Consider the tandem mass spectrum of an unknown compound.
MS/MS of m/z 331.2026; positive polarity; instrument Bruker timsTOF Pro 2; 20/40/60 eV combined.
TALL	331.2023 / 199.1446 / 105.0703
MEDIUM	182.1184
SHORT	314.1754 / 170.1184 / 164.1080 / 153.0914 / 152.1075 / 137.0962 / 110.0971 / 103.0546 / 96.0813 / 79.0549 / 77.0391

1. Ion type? [M+H]+
2. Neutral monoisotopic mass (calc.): 330.1943
3. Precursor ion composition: C19H27N2O3+
4. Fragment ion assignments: 199.1446 C10H19N2O2+; 182.1184 C10H16NO2+; 105.0703 C8H9+
5. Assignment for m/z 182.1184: C10H16NO2+
6. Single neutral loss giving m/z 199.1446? C9H8O
7. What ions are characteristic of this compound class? 77.0391 = phenyl
8. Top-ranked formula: C19H26N2O3
9. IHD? 8
10. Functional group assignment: amide; benzene ring; piperidine
11. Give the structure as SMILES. Cc1ccc(CC(=O)N2CCC(C3OCCC3C(N)=O)CC2)cc1
